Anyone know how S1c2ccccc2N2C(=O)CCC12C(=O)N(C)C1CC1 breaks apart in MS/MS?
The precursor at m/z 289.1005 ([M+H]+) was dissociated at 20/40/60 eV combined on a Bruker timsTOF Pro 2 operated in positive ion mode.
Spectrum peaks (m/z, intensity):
m/z:
108.0033, 109.0086, 109.0118, 122.0168, 148.0214, 162.0369, 190.0323
RA:
8, 4, 7, 5, 30, 46, 100
